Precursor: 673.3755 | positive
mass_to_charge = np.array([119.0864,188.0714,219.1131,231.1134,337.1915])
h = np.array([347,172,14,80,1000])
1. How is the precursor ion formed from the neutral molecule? [2M+H]+
2. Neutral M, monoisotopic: 336.1838
3. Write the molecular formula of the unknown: C21H24N2O2
4. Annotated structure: Cc1cccc(C)c1CN(C)C(=O)c1cccc(NC(=O)C2CC2)c1
5. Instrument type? Bruker timsTOF Pro 2
6. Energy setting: 20/40/60 eV combined
7. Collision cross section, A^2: 261.2
